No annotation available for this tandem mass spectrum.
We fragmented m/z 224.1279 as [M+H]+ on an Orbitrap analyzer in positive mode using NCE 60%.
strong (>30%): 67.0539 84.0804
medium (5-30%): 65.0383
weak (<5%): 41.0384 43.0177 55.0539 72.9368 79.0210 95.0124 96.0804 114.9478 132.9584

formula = C12H17NO3
smiles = O=C(NC1(C(=O)O)CCCC1)C1CC=CC1
